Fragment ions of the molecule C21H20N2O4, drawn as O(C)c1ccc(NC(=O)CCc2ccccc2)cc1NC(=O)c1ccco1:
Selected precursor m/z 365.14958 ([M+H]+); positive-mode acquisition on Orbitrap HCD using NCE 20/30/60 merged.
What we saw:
95.01246   48 = C5H3O2+ / 105.06965   6 = C8H9+ / 122.04725   2
137.07067   10 = C7H9N2O+ / 165.06581   48 = C8H9N2O2+ / 233.09213   100 = C12H13N2O3+
297.12358   7 = C17H17N2O3+ / 365.14932   19 = C21H21N2O4+
